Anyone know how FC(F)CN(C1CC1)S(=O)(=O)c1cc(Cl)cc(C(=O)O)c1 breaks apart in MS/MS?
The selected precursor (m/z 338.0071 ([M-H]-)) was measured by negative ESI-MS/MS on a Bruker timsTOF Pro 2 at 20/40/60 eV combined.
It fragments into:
63.9634 105 O2S-
64.9711 40 HO2S-
173.9550 44 C6H3ClO2S-
184.0253 999 C5H8F2NO2S-
294.0175 491 C11H11ClF2NO2S-
338.0088 92 C12H11ClF2NO4S-
CCS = 170.0
